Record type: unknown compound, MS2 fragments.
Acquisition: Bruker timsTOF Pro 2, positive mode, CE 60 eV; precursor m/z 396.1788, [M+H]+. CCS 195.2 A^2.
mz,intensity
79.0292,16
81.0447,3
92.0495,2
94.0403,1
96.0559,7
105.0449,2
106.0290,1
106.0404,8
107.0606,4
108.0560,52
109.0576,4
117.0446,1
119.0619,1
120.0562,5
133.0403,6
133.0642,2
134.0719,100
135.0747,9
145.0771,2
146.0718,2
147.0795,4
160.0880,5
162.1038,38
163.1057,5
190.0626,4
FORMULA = C19H21N7O3
NAME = 1,3-dimethyl-2,4-dioxo-N-[1-(pyrimidin-2-yl)piperidin-3-yl]-1H,2H,3H,4H-pyrido[2,3-d]pyrimidine-7-carboxamide
SMILES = C1CCN(c2ncccn2)CC1NC(=O)c1ccc2c(=O)n(C)c(=O)n(C)c2n1
